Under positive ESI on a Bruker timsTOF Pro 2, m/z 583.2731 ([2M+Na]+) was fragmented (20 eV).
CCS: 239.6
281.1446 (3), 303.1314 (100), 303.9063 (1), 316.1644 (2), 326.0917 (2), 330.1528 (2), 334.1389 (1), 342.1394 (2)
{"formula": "C14H20N2O4", "precursor_ion": "C28H40N4NaO8+", "fragments": "303.1314 C14H20N2NaO4+"}
